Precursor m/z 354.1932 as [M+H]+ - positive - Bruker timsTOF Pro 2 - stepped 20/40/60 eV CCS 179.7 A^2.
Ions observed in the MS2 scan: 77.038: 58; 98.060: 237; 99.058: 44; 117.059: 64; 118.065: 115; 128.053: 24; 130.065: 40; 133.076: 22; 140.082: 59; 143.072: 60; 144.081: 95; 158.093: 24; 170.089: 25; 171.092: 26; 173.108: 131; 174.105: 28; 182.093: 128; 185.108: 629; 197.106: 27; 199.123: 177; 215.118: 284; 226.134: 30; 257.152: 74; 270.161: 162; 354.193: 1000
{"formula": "C19H23N5O2", "smiles": "Cc1noc(CN2CCOCC2c2c(C)nn(-c3ccccc3)c2C)n1", "name": "3-(3,5-dimethyl-1-phenyl-1H-pyrazol-4-yl)-4-[(3-methyl-1,2,4-oxadiazol-5-yl)methyl]morpholine"}
